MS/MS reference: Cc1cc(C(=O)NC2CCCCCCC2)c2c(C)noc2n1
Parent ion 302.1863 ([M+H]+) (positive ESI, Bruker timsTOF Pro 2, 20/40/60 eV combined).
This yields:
69.0702 / 10 = C5H9+
78.0339 / 4 = C5H4N+
90.0344 / 3
92.0500 / 2 = C6H6N+
105.0452 / 5 = C6H5N2+
119.0615 / 2 = C7H7N2+
120.0453 / 3
133.0402 / 8 = C7H5N2O+
147.0563 / 2 = C8H7N2O+
161.0353 / 19 = C8H5N2O2+
163.0508 / 3 = C8H7N2O2+
174.0663 / 3 = C9H8N3O+
175.0513 / 5 = C9H7N2O2+
192.0775 / 100 = C9H10N3O2+
302.1868 / 30 = C17H24N3O2+
CCS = 180.0
